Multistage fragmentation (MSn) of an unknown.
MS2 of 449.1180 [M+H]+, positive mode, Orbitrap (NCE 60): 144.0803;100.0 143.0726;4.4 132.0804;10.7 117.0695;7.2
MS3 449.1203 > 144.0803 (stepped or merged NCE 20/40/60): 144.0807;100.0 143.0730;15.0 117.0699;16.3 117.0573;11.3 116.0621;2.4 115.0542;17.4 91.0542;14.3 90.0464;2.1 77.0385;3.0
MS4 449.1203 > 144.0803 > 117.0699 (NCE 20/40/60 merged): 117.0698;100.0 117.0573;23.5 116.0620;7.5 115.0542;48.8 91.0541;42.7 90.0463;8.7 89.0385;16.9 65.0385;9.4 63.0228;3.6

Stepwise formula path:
C21H25N2O5S2+ -(C11H15NO5S2)-> C10H10N+ -(CHN)-> C9H9+
{"formula": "C21H24N2O5S2", "smiles": "c1cccc2[nH]cc(CCNC3CS(=O)(=O)CC3S(=O)(=O)c3ccc(OC)cc3)c12"}
